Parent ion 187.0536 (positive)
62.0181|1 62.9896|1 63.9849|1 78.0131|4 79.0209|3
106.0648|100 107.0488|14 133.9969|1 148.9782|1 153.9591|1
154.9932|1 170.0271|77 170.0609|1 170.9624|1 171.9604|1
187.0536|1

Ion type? [M+H]+
Which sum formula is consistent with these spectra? C7H10N2O2S
Write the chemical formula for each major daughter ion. 170.0271 C7H8NO2S+, 106.0648 C7H8N+
Name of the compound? mafenide
Predicted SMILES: O=S(N)(=O)c1ccc(CN)cc1
Instrument: Orbitrap ID-X
Energy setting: NCE 20
